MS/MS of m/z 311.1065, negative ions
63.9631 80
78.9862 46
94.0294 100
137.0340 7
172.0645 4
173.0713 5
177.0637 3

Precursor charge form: [M-H]-
Mass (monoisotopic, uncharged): 312.1144
Candidate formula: C14H20N2O4S
Formula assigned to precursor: C14H19N2O4S-
Fragment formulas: 94.0294 C5H4NO-; 78.9862 CH3O2S-; 63.9631 O2S-
Structure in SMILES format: CC(C)Oc1ncccc1C(=O)NC1(C)CCS(=O)(=O)C1
Instrument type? Bruker timsTOF Pro 2
CE: 60 eV
CCS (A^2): 171.7
